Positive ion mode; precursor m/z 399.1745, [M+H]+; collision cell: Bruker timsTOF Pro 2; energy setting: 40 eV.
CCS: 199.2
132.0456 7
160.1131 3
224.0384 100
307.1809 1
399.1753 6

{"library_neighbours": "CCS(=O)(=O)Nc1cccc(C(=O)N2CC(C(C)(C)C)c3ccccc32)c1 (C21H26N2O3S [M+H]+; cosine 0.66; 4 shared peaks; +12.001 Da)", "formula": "C22H26N2O3S", "groups": "amide, aniline nitrogen, sulfonamide, benzene ring", "name": "2-[4-(3-tert-butyl-2,3-dihydro-1H-indole-1-carbonyl)phenyl]-1lambda6,2-thiazolidine-1,1-dione", "smiles": "CC(C)(C)C1CN(C(=O)c2ccc(N3CCCS3(=O)=O)cc2)c2ccccc21"}
